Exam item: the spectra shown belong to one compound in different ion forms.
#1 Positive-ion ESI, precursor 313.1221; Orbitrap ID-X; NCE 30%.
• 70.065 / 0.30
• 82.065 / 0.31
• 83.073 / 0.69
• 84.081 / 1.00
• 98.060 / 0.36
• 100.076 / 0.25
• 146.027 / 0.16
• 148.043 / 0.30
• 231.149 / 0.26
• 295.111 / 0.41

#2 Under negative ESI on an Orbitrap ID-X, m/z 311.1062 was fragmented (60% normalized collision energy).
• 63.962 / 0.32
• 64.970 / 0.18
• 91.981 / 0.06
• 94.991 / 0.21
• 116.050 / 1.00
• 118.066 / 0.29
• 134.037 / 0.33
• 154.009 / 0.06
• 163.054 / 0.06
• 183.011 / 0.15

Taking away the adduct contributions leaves 312.1148 from 313.1221 as [M+H]+; 312.1135 from 311.1062 as [M-H]-.
Formula: C14H20N2O4S
Fragments: from the [M+H]+ precursor, 295.111 C14H19N2O3S+, 148.043 C5H10NO2S+, 84.081 C5H10N+, 83.073 C5H9N+, 82.065 C5H8N+
Smiles: c1(C(=O)O)cccc(CCNS(=O)(=O)N2CCCCC2)c1
